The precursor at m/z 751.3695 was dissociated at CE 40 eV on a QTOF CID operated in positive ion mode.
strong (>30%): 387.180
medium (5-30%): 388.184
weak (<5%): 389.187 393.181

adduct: [2M+Na]+
formula: C21H24N4O2
